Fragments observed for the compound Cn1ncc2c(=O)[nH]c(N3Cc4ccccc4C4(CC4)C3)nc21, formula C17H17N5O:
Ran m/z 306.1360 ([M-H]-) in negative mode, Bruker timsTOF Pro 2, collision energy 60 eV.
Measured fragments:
intense, 30-100%:
120.0453, 154.0530, 164.0570, 167.0605
moderate, 5-30%:
119.0361, 159.0203, 181.0746
